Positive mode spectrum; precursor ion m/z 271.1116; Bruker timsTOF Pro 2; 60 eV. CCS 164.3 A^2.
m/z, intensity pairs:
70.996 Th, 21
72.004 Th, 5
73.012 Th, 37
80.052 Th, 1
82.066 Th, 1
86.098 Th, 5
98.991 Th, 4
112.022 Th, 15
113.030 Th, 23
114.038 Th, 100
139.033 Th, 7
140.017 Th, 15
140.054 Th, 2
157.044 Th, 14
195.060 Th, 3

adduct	[M+H]+
precursor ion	C12H19N2O3S+
fragments	157.044 C6H9N2OS+, 140.017 C6H6NOS+, 114.038 C5H8NS+, 113.030 C5H7NS+, 112.022 C5H6NS+
formula	C12H18N2O3S
rdbe	5
smiles	Cc1nc(C)c(C(=O)NC(C)(C(=O)O)C(C)C)s1
name	2-[(2,4-dimethyl-1,3-thiazol-5-yl)formamido]-2,3-dimethylbutanoic acid
